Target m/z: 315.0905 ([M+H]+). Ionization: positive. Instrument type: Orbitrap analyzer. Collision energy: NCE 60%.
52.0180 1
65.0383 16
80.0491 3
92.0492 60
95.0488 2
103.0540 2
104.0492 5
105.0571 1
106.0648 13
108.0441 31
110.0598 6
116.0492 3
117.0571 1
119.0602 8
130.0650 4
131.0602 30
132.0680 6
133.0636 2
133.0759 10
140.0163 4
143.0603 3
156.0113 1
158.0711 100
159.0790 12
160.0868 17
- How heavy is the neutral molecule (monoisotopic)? 314.0837
- Which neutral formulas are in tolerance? C7H15F5N4O2S (-1.2 ppm), C15H14N4O2S (-1.7 ppm), C12H12F2N4O4 (+1.8 ppm), C8H17ClFN6O2P (+2.9 ppm); 29 CHNOPSFCl formulas within 5 ppm
- Deduce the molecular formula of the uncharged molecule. C15H14N4O2S
- Note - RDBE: 11
- Which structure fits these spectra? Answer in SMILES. Nc1ccc(S(=O)(=O)Nc2ccnn2-c2ccccc2)cc1
- Annotated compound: sulfaphenazole
